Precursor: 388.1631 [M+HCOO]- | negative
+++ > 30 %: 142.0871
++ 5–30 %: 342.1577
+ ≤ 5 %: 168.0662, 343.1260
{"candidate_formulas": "C17H21N5O3 (+1.3 ppm), C13H26FNO8 (+1.9 ppm), C15H23F2N5S (+2.0 ppm), C17H21F4N3 (-6.6 ppm), C14H31Cl2N3S (+9.7 ppm); 43 CHNOPSFCl formulas within 10 ppm", "formula": "C17H21N5O3", "smiles": "c1cccc(Cn2cnc(NC(=O)NC3CCC(C(=O)O)CC3)n2)c1", "name": "4-{[(1-benzyl-1H-1,2,4-triazol-3-yl)carbamoyl]amino}cyclohexane-1-carboxylic acid", "instrument": "Bruker timsTOF Pro 2", "collision_energy": "20/40/60 eV combined", "ccs": "201.5"}
